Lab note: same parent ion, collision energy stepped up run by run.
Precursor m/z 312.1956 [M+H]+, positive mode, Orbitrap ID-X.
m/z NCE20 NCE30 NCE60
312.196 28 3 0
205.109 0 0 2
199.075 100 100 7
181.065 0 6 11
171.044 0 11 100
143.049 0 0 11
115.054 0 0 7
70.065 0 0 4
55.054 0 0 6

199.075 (C13H11O2+) dominates at low energy and 171.044 (C11H7O2+) at high energy.
fragments: 199.075 C13H11O2+; 181.065 C13H9O+; 171.044 C11H7O2+; 143.049 C10H7O+
formula: C20H25NO2
smiles: c1(OCC)ccc2ccccc2c1C(=O)NC1CCCCCC1
